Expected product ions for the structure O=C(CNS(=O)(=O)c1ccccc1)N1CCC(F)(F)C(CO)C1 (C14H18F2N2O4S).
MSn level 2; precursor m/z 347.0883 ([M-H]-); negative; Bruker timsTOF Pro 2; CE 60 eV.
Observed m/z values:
ABUNDANT, above 30% of base peak: [77.0389 141.0009]
LESS ABUNDANT, 5-30%: [63.9614 92.0490 93.0338 100.0568 156.0127]
LOW ABUNDANCE, below 5%: [80.0491]
